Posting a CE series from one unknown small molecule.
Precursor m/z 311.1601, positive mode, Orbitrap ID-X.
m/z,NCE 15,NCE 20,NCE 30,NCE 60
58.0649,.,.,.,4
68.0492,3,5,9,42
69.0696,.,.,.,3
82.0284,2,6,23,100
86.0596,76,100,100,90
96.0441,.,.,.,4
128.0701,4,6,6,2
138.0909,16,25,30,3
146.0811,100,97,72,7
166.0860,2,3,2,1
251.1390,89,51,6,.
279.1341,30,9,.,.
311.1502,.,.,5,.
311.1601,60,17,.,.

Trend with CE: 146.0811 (C6H12NO3+) dominant early, 82.0284 (C4H4NO+) dominant late.
In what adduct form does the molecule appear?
[M+H]+
Assigned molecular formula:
C15H22N2O5
Deduced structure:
COC(=O)C1CC(O)CN1C(=O)C(c1cc(C)no1)C(C)C
